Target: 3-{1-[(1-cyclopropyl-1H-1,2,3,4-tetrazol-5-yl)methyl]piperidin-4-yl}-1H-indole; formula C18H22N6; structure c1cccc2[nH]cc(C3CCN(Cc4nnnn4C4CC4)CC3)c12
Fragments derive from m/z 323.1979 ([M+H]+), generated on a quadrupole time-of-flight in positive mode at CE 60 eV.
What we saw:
70.0671 ... 23 | 115.0549 ... 637 | 128.0631 ... 128
130.0657 ... 245 | 142.0657 ... 999 | 143.0859 ... 80
144.0808 ... 22 | 153.0708 ... 59 | 154.0663 ... 145
155.0734 ... 210 | 167.0729 ... 35 | 168.0808 ... 105
169.0881 ... 68 | 170.0974 ... 236 | 182.0961 ... 28
198.1149 ... 29
